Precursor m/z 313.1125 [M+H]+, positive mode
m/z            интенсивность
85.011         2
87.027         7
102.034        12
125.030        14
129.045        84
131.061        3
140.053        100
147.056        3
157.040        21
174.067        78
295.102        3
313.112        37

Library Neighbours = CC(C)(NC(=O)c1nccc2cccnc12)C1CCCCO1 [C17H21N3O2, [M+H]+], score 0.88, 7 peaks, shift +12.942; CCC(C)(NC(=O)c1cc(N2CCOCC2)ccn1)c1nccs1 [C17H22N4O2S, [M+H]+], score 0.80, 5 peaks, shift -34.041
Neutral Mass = 312.1045
Candidate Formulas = C16H16N4OS (+2.4 ppm), C14H21N2O2PS (-2.9 ppm), C20H18ClF (-9.2 ppm); 51 CHNOPSFCl formulas within 10 ppm
Formula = C16H16N4OS
Fragments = 174.067 C9H8N3O+; 157.040 C9H5N2O+; 140.053 C7H10NS+; 129.045 C8H5N2+; 125.030 C6H7NS+
Smiles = CCc1cnc(CCNC(=O)c2nccc3cccnc23)s1
Instrument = Bruker timsTOF Pro 2
Collision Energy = 20/40/60 eV combined
Ccs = 172.6
